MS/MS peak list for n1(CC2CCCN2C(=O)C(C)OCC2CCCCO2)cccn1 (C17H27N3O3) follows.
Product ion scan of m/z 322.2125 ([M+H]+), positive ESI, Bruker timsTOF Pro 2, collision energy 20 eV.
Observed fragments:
99.081,74[C6H11O+] 143.107,63[C8H15O2+] 152.119,72[C8H14N3+] 178.135,168[C10H16N3+] 206.130,101[C11H16N3O+] 224.140,40[C11H18N3O2+] 254.176,999[C14H24NO3+] 322.213,859[C17H28N3O3+]
CCS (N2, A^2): 175.1
